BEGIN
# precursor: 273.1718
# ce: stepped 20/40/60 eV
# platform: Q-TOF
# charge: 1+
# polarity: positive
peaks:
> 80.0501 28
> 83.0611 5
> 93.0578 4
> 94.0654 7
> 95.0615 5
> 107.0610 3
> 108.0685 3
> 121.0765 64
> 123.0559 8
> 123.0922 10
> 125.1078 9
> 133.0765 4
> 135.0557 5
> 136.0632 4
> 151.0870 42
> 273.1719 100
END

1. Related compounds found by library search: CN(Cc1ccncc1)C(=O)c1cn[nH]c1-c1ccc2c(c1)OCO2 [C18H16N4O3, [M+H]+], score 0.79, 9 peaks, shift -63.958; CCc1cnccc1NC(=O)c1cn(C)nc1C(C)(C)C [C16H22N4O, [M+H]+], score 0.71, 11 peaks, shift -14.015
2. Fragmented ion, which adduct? [M+H]+
3. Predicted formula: C15H20N4O
4. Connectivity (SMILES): Cc1n[nH]c(C(C)C)c1C(=O)N(C)Cc1ccncc1
